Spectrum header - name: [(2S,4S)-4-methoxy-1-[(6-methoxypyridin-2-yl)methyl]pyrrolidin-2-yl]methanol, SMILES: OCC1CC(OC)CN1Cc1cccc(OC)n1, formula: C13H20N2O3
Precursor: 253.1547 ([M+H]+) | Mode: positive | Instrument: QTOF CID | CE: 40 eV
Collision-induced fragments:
77.039   20
79.049   20
92.050   15
94.066   18
107.037   17
110.061   10
122.061   100
144.103   15
CCS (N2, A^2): 153.1
